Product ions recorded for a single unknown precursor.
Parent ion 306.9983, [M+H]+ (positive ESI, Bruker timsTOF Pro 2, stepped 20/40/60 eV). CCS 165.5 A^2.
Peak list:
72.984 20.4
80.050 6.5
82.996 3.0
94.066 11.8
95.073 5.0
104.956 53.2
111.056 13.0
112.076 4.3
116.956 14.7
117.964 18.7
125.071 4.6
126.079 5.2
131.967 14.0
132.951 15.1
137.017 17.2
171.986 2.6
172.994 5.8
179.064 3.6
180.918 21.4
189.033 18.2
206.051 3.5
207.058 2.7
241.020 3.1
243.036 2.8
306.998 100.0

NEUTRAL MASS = 305.9900
PRECURSOR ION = C10H12ClN2O3S2+
FRAGMENTS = 189.033 C6H9N2O3S+, 180.918 C4H2ClO2S2+, 117.964 C4H3ClS+
FORMULA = C10H11ClN2O3S2
RDBE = 6
GROUPS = sulfonamide; thiophene; aryl chloride
NAME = 5-chloro-N-[5-(propan-2-yl)-1,2-oxazol-3-yl]thiophene-2-sulfonamide
SMILES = CC(C)c1cc(NS(=O)(=O)c2ccc(Cl)s2)no1
